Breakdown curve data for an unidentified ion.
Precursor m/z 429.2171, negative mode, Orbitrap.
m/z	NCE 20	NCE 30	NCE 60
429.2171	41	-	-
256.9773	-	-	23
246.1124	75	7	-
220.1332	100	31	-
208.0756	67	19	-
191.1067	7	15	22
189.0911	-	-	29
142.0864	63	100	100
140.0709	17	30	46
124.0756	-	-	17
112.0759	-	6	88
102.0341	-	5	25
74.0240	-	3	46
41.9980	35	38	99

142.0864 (C7H12NO2-) becomes the base peak at high energy, while 220.1332 (C13H18NO2-) holds that role at low energy.
{"adduct": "[M-H]-", "fragments": "246.1124 C14H16NO3-, 220.1332 C13H18NO2-, 208.0756 C14H10NO-, 191.1067 C12H15O2-, 189.0911 C12H13O2-, 142.0864 C7H12NO2-, 140.0709 C7H10NO2-, 124.0756 C7H10NO-", "formula": "C27H30N2O3", "smiles": "O=C(NCC(O)(c1ccccc1)C1CCOCC1)NC(c1ccccc1)c1ccccc1"}
